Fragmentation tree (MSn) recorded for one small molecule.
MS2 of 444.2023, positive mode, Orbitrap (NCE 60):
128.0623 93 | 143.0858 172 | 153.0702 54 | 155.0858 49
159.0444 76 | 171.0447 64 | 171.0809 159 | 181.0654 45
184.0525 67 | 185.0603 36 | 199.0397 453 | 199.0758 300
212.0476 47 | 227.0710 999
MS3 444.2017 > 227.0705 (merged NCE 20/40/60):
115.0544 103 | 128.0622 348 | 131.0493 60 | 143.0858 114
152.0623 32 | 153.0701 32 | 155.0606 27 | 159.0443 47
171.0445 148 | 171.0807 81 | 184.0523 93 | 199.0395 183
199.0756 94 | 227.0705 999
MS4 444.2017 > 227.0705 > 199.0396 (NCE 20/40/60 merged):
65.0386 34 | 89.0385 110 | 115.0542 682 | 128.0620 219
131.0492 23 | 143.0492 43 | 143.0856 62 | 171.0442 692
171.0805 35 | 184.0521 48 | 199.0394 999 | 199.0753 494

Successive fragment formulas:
C24H30NO7+ -(C10H19NO4)-> C14H11O3+ -(C2H4)-> C12H7O3+
Adduct	[M+NH4]+
Formula	C24H26O7
Class	Furanocoumarins
Smiles	CC=C(C)C(=O)OC1c2c(ccc3ccc(=O)oc23)OC1C(C)(C)OC(=O)C=C(C)C
Name	3'-Angeloyloxy-4'-senecioyloxy-2',3'-dihydrooroselol
